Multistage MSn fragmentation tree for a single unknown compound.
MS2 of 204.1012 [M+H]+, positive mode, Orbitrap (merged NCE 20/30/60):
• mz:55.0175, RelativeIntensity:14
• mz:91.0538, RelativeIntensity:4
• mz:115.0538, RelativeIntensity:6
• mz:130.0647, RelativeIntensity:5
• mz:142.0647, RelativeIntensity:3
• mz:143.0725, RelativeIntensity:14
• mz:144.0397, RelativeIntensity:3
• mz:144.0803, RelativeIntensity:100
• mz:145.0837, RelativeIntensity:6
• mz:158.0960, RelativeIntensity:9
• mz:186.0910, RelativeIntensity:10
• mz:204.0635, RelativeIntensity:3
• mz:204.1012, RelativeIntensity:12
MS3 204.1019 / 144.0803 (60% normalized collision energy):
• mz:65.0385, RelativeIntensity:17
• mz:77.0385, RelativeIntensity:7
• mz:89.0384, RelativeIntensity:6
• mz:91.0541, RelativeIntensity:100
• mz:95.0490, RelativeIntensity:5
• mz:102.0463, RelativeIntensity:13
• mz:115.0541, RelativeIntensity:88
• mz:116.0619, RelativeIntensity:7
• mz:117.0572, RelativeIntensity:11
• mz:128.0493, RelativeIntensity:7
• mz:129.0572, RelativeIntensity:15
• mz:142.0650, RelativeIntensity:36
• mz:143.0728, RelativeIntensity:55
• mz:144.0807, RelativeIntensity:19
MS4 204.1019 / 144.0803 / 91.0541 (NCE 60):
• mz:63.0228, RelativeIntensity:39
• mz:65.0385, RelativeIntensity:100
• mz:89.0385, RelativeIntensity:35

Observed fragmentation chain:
C12H14NO2+, minus C2H4O2 gives C10H10N+, minus C3H3N gives C7H7+
Formula	C12H13NO2
Smiles	Cc1cccc2c(CCC(=O)O)c[nH]c12
